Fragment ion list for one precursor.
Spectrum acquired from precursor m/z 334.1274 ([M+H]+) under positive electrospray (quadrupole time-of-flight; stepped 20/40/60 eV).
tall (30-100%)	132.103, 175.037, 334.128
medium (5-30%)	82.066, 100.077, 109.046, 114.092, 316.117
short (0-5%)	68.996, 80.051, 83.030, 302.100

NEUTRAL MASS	333.1188
PRECURSOR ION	C15H19F3NO4+
FRAGMENTS	316.117 C15H17F3NO3+; 302.100 C14H15F3NO3+; 175.037 C8H6F3O+; 132.103 C6H14NO2+; 114.092 C6H12NO+; 100.077 C5H10NO+; 82.066 C5H8N+
NEUTRAL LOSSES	H2O (water) to 316.117; CH4O (methanol) to 302.100
FORMULA	C15H18F3NO4
RDBE	6
GROUPS	amide; alcohol; methoxy; benzene ring; pyrrolidine; trifluoromethyl
SMILES	COC1CC(CO)N(C(=O)Cc2ccc(OC(F)(F)F)cc2)C1
